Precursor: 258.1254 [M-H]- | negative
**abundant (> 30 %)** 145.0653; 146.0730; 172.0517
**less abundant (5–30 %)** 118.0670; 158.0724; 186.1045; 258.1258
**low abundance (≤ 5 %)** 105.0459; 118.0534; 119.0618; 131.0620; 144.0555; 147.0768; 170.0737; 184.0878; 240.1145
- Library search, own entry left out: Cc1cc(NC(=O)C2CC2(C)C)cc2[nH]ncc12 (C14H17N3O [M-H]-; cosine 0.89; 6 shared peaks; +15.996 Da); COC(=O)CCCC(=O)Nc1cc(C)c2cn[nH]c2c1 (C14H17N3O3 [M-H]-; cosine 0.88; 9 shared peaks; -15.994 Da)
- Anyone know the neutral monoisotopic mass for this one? 259.1321
- Possible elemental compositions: C6H19ClFN7O (+1.2 ppm), C14H17N3O2 (+2.3 ppm), C12H22NO3P (-4.1 ppm), C11H21ClF3N (+4.7 ppm), C7H14FN9O (+8.3 ppm); 12 CHNOPSFCl formulas within 10 ppm
- Elemental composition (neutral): C14H17N3O2
- Write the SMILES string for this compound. Cc1cc(NC(=O)CC2CCOC2)cc2[nH]ncc12
- Best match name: N-(4-methyl-1H-indazol-6-yl)-2-(oxolan-3-yl)acetamide
- Instrument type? Bruker timsTOF Pro 2
- Which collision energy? 40 eV
- CCS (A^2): 165.7
